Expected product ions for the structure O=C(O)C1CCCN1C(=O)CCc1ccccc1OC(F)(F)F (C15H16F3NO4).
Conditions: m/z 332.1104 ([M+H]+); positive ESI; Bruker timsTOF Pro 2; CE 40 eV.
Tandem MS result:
tall (30-100%) | 70.067; 103.055; 116.071; 123.061; 175.037; 189.053
medium (5-30%) | 109.046; 169.046
Ion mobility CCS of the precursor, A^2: 166.1
